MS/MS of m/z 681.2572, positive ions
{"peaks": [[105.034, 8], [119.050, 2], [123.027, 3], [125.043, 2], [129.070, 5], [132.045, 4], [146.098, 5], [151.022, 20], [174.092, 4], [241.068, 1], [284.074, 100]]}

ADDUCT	[2M+H]+
NEUTRAL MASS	340.1245
FORMULA	C19H20N2O2S
SMILES	O=C(NC1CC1)c1ccc(CNC(=O)c2sccc2C2CC2)cc1
INSTRUMENT	Bruker timsTOF Pro 2
COLLISION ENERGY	60 eV
CCS	247.7
